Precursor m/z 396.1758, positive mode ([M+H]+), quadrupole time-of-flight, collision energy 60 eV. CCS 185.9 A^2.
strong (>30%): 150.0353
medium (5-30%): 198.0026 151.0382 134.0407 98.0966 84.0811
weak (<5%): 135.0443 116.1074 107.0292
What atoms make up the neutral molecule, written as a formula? C19H26FN3O3S
SMILES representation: O=S(=O)(c1c[nH]c2cccc(F)c12)N1CCC(OCCN2CCCC2)CC1
